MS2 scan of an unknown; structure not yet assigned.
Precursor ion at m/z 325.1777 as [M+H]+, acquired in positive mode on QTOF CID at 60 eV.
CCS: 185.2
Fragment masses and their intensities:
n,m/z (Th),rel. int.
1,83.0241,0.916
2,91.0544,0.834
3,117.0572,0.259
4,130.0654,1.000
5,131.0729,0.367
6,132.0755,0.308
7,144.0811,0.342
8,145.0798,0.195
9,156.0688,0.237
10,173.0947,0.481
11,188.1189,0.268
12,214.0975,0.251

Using [M+H]+, the arithmetic 325.1777 - 1.0073 gives 324.1704 Da for M.
Even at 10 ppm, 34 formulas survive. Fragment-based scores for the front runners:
C17H20N6O +1.7 ppm, 96%
C14H21FN6O2 -1.8 ppm, 92%
C15H25N4O2P -3.4 ppm, 92%
C14H24N6OS -8.7 ppm, 95%
Tie-break: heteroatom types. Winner C17H20N6O (+1.7 ppm, RDBE 11); runner-up C14H24N6OS needs more element kinds.
Formulas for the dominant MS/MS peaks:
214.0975 C12H12N3O+, loss of C5H9N3
188.1189 C11H14N3+, loss of C6H7N3O
156.0688 C10H8N2+, loss of C7H13N4O
91.0544 C7H7+, loss of C10H14N6O
Record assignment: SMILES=Cc1ccccc1-c1cc(NC(=O)Nc2c(C)n[nH]c2C)n(C)n1; formula=C17H20N6O
